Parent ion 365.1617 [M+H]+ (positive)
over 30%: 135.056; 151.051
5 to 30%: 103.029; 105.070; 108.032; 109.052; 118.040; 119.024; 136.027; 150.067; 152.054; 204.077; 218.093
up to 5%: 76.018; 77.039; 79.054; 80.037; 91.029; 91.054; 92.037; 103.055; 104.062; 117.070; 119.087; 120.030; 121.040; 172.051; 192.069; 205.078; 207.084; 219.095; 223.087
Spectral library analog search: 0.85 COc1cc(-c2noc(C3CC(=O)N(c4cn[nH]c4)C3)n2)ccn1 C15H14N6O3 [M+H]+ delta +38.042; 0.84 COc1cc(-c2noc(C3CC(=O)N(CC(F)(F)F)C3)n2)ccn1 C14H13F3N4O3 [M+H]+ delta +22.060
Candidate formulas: C14H26Cl2N6O (-0.3 ppm), C20H20N4O3 (+2.4 ppm), C12H24F4N4O2S (-3.3 ppm), C12H27F2N2O6P (-8.4 ppm), C12H27F3N4OS2 (-9.4 ppm); 81 CHNOPSFCl formulas within 10 ppm
Anyone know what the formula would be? C20H20N4O3
Best-matching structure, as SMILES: COc1cc(-c2noc(C3CC(=O)N(CCc4ccccc4)C3)n2)ccn1
Instrument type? Bruker timsTOF Pro 2
Energy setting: 60 eV
CCS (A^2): 183.7
